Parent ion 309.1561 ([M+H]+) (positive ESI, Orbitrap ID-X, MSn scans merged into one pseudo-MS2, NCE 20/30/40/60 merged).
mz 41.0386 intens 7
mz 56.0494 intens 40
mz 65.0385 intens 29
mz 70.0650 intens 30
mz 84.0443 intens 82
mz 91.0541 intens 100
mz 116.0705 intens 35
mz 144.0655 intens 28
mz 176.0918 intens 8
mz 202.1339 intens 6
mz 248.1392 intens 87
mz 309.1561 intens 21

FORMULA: C14H20N4O4
CLASS: Benzene and substituted derivatives / Benzyloxycarbonyls
SMILES: NC(N)=NCCCC(NC(=O)OCc1ccccc1)C(=O)O
